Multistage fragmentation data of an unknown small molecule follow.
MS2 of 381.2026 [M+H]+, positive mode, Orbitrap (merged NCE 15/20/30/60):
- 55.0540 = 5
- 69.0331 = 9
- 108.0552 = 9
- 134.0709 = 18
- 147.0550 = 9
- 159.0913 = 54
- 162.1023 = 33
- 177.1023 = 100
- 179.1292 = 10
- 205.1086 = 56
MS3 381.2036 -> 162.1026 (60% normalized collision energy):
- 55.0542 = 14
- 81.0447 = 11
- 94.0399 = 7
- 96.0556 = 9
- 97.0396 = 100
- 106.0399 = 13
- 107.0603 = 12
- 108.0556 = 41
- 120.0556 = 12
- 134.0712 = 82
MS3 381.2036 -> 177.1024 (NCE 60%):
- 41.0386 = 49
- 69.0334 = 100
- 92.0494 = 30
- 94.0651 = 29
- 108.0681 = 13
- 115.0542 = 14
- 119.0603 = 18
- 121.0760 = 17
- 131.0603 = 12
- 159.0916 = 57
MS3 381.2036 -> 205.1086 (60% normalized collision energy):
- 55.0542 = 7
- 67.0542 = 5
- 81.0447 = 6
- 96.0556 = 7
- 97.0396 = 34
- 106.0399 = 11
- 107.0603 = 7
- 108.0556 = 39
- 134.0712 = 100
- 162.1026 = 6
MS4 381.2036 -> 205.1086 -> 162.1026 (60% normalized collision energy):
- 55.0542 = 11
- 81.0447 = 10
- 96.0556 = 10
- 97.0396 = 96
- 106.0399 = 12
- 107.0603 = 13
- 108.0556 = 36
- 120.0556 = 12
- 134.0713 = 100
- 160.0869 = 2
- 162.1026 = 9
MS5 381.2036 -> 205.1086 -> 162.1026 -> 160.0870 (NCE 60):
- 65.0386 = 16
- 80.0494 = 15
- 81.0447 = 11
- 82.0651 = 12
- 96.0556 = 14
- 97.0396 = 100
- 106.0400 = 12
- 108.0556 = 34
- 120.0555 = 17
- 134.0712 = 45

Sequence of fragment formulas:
C20H25N6O2+ -(C11H13N3O2)-> C9H12N3+
C20H25N6O2+ -(C10H12N4O)-> C10H13N2O+
C20H25N6O2+ -(C10H12N2O)-> C10H13N4O+ -(CHNO)-> C9H12N3+ -(H2)-> C9H10N3+
1. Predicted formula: C20H24N6O2
2. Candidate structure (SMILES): O=C(Nc1ccccc1N1CCCC1=O)NC1CCCN(c2ncccn2)C1
